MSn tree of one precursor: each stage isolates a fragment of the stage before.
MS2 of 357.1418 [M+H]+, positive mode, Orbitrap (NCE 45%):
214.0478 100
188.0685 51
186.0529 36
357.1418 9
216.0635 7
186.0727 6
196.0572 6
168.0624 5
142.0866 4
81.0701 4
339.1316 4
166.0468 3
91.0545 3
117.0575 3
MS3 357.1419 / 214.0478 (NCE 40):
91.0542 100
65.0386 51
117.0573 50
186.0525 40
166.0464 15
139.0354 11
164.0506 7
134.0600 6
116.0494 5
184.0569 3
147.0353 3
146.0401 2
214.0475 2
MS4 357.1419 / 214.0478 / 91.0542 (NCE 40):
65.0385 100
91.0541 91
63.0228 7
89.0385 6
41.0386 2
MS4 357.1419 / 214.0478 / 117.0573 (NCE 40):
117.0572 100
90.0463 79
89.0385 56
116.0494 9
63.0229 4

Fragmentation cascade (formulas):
C17H20F3N2O3+, minus C7H13NO2 gives C10H7F3NO+, minus C3F3NO gives C7H7+
C17H20F3N2O3+, minus C7H13NO2 gives C10H7F3NO+, minus C2F3O gives C8H7N+
- Deduce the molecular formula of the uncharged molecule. C17H19F3N2O3
- Annotated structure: O=C(O)CC1CCCN(C(=O)c2cc(C3CC3)nc(C(F)(F)F)c2)C1
